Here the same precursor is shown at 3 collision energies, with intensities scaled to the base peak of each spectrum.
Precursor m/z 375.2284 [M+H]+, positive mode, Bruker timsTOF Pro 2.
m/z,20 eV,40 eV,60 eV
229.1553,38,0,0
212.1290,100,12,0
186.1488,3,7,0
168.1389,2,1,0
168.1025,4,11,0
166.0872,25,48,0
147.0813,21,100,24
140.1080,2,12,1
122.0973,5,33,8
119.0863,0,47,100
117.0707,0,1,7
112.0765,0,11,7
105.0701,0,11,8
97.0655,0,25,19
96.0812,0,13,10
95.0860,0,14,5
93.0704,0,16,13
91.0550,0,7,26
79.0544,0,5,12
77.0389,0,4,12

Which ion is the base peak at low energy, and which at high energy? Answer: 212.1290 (C11H18NO3+) and 119.0863 (C9H11+), respectively.
Fragments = 229.1553 C11H21N2O3+, 212.1290 C11H18NO3+, 168.1025 C9H14NO2+, 166.0872 C9H12NO2+, 147.0813 C10H11O+, 140.1080 C8H14NO+, 122.0973 C8H12N+, 119.0863 C9H11+
Formula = C21H30N2O4
Smiles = Cc1c(C)ccc2c1OCC2NC(=O)N1CCC2(CC1)C(O)CC2OCC
